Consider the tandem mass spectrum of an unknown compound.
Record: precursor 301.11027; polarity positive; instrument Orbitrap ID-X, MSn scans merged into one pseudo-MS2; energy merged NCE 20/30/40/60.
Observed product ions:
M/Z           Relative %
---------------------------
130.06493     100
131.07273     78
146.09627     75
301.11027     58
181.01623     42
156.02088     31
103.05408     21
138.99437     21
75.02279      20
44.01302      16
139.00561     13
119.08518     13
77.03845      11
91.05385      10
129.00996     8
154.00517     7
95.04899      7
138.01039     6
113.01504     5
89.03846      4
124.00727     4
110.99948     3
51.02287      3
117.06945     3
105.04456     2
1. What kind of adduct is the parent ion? [M+H]+
2. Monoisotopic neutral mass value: 300.1029
3. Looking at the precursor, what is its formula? C17H18ClN2O+
4. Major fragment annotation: 181.01623 C8H6ClN2O+; 156.02088 C7H7ClNO+; 146.09627 C10H12N+; 131.07273 C9H9N+; 130.06493 C9H8N+
5. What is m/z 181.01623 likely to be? C8H6ClN2O+
6. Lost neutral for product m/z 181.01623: C9H12
7. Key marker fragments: 91.05385 = benzyl/tropylium, 77.03845 = phenyl
8. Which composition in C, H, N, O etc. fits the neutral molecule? C17H17ClN2O
9. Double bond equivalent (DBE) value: 10
10. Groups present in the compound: amide; benzene ring; aryl chloride
11. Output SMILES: Cc1cc(C)c(C=NNC(=O)c2cccc(Cl)c2)c(C)c1
